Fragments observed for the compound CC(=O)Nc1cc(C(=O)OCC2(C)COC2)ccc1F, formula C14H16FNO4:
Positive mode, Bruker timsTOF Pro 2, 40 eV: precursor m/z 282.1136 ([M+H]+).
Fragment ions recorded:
faint (<5%): m/z 83.030 111.024 124.056 132.045
moderate (5-30%): m/z 90.034 112.056 139.019 152.051 160.041
intense (>30%): m/z 110.040 138.035 180.046
CCS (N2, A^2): 163.3
